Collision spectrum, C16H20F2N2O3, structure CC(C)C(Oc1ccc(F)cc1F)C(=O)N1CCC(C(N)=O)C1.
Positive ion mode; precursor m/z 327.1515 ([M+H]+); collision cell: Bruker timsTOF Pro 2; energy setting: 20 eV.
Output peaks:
<mass>83.0493 98.0600 113.0708 114.0796 115.0868 124.0396 141.0662 169.1341 180.1017 183.1131 185.0773 197.1295 198.1363 254.0635 327.1516</mass>
<rel>5 15 3 2 38 13 65 17 2 34 21 26 37 5 100</rel>
<label>"C5H7O+" "C5H8NO+" "C5H9N2O+" "C5H10N2O+" "C5H11N2O+" "C6H6NO2+" "C6H9N2O2+" "C9H17N2O+" "C10H14NO2+" "C9H15N2O2+" "C10H11F2O+" "" "C10H18N2O2+" "C12H10F2NO3+" "C16H21F2N2O3+"</label>
